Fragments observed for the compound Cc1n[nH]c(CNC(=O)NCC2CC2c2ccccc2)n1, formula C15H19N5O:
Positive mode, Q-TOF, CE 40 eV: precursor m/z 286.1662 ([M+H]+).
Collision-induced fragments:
84.057:9 C3H6N3+
91.055:23 C7H7+
96.057:100 C4H6N3+
113.083:29 C4H9N4+
114.067:3
116.063:5 C9H8+
129.071:4 C10H9+
131.086:19 C10H11+
139.062:7 C5H7N4O+
CCS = 167.6
